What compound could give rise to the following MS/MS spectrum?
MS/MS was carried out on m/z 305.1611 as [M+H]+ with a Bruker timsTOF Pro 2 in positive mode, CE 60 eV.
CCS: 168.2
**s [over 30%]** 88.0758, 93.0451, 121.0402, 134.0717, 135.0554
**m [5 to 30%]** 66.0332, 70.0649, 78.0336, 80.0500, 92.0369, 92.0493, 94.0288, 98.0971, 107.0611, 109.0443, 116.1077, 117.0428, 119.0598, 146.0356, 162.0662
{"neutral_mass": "304.1535", "precursor_ion": "C15H21N4O3+", "fragments": "121.0402 C6H5N2O+, 93.0451 C5H5N2+, 88.0758 C4H10NO+", "formula": "C15H20N4O3", "rdbe": "8", "groups": "urea, furan, pyrazole", "smiles": "CC1COCCCN1C(=O)Nc1cn(C)nc1-c1ccco1"}
